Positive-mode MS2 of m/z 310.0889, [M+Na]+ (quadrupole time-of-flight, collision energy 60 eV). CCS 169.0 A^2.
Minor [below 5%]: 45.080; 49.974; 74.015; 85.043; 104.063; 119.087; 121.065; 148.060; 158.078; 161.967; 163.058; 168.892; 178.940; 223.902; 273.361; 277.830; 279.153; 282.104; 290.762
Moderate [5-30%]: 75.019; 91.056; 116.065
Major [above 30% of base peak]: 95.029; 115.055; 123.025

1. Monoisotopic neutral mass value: 287.0991
2. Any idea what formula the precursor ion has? C13H18FNNaO3S+
3. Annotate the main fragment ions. 123.025 C7H4FO+; 95.029 C6H4F+; 74.015 C6H2+
4. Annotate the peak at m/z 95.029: C6H4F+
5. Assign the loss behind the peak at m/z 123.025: C6H14NNaO2S
6. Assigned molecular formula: C13H18FNO3S
7. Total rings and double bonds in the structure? 5
8. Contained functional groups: amide, benzene ring, aryl fluoride
9. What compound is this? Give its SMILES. CCS(=O)(=O)CC(C)N(C)C(=O)c1cccc(F)c1
